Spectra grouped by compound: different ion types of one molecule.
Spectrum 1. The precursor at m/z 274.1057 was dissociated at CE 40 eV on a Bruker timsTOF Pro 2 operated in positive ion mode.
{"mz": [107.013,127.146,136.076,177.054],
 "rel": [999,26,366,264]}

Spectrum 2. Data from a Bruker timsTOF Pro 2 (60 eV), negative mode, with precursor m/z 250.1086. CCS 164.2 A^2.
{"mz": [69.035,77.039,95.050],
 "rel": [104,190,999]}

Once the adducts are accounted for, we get 251.1165 from 274.1057 as [M+Na]+, 251.1159 from 250.1086 as [M-H]-.
{"formula": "C13H17NO4", "fragments": "from the [M+Na]+ precursor, 177.054 C10H9O3+, 136.076 C8H10NO+, 107.013 C6H3O2+", "smiles": "CCc1ccc(C(=O)N2CCCC(C(=O)O)C2)o1"}
